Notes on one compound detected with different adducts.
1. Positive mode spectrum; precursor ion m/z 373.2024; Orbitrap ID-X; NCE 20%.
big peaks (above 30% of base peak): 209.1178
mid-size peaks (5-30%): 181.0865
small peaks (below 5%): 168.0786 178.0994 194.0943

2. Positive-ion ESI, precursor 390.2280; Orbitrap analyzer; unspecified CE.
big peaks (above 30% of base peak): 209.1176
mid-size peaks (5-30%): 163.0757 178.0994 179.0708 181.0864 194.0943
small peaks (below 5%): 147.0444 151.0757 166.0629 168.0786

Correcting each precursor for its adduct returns 372.1951 from 373.2024 as [M+H]+; 372.1942 from 390.2280 as [M+NH4]+.
- What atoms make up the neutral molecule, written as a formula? C22H28O5
- What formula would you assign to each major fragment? from the [M+H]+ precursor, 209.1178 C12H17O3+, 194.0943 C11H14O3+, 181.0865 C10H13O3+
- Best-matching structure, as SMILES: C=CCc1ccc(OC(C)Cc2cc(OC)c(OC)c(OC)c2)c(OC)c1
